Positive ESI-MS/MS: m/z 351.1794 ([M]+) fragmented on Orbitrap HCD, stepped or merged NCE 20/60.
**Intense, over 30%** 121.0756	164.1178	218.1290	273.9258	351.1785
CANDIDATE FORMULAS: C16H31FNO2PS (+0.7 ppm), C18H21N7O (-2.3 ppm), C20H24F3NO (-3.0 ppm), C12H26ClF4N5 (-3.8 ppm), C11H26N7O4P (+4.4 ppm); 19 CHNOPSFCl formulas within 5 ppm
FORMULA: C18H21N7O
FRAGMENTS: 218.1290 C12H16N3O+, 164.1178 C9H14N3+, 121.0756 C7H9N2+
SMILES: N1(c2ccccn2)CCN(C(=O)CCNc2cnc3cnccn23)CC1
NAME: 3-({IMIDAZO[1,2-A]PYRAZIN-3-YL}AMINO)-1-[4-(PYRIDIN-2-YL)PIPERAZIN-1-YL]PROPAN-1-ONE
